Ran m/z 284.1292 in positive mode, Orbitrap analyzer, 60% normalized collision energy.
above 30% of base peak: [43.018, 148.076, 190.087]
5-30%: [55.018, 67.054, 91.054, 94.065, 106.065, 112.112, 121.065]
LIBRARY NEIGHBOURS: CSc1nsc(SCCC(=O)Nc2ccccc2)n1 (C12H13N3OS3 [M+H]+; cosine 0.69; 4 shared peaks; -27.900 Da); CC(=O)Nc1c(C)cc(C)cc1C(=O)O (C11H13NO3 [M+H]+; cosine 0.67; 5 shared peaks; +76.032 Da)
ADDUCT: [M+H-H2O]+
CANDIDATE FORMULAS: C17H19NO4 (+3.6 ppm), C11H21F2NO6 (-4.0 ppm), C9H24ClN5O2S (-4.8 ppm); 16 CHNOPSFCl formulas within 5 ppm
FORMULA: C17H19NO4
FRAGMENTS: 190.087 C11H12NO2+; 148.076 C9H10NO+; 43.018 C2H3O+
SMILES: CC(=O)c1cccc(NC(=O)C2C3CCC(C3)C2C(=O)O)c1
